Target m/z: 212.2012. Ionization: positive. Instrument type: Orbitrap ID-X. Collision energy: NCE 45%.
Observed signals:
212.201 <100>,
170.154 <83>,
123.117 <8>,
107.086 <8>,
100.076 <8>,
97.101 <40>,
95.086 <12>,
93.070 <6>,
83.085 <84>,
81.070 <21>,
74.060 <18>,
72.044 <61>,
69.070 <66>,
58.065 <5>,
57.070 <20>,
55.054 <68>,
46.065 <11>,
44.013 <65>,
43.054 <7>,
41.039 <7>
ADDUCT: [M+H]+
FORMULA: C13H25NO
SMILES: CCNC(=O)C1CC(C)CCC1C(C)C
NAME: Ethyl menthane carboxamide
